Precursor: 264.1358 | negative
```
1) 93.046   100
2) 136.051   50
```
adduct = [M-H]-
neutral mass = 265.1426
candidate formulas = C13H19N3O3 (+1.6 ppm), C11H21F2N3S (+2.5 ppm), C8H20ClN7O (+4.9 ppm), C13H19F4N (-8.6 ppm); 10 CHNOPSFCl formulas within 10 ppm
formula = C13H19N3O3
groups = carboxylic acid; amide
smiles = CCC(CC)(CNC(=O)c1cnnc(C)c1)C(=O)O
instrument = Bruker timsTOF Pro 2
collision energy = 40 eV
ccs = 164.2
